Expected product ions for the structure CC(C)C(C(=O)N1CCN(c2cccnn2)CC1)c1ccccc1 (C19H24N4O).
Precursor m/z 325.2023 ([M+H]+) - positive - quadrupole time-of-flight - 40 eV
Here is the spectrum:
83.062 = 3 "C4H7N2+", 91.055 = 100 "C7H7+", 105.071 = 9, 122.072 = 23 "C6H8N3+", 133.102 = 15 "C10H13+", 136.087 = 3 "C7H10N3+", 148.088 = 11 "C8H10N3+", 149.095 = 6 "C10H13O+", 165.114 = 74 "C8H13N4+"
Collision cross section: 174.0
